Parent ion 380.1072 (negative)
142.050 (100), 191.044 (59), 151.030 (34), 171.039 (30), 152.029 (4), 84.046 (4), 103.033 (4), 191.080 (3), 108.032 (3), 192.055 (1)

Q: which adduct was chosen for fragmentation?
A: [M+HCOO]-
Q: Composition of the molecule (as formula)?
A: C13H16F3N3O4
Q: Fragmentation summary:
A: 191.044 C7H6F3N2O-, 142.050 C6H8NO3-, 84.046 C4H6NO-
Q: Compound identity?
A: 3-[3-(hydroxymethyl)oxolan-3-yl]-1-[2-oxo-1-(2,2,2-trifluoroethyl)-1,2-dihydropyridin-3-yl]urea
Q: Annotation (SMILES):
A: C1CC(CO)(NC(=O)Nc2cccn(CC(F)(F)F)c2=O)CO1
Q: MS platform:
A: Bruker timsTOF Pro 2
Q: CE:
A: 40 eV
Q: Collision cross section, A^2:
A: 243.3
